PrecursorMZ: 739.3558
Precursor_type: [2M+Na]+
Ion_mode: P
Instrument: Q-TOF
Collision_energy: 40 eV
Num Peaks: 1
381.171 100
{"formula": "C19H26N4OS"}
